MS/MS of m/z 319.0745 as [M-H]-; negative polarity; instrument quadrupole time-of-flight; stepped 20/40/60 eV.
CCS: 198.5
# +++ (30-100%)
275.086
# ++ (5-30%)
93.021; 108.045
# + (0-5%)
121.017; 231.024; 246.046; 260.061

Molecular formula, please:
C15H16N2O4S
Which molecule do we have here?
4-methoxy-6-{[1-(thiophen-2-yl)propyl]carbamoyl}pyridine-2-carboxylic acid
Canonical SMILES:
c1(C(=O)NC(CC)c2cccs2)cc(OC)cc(C(=O)O)n1
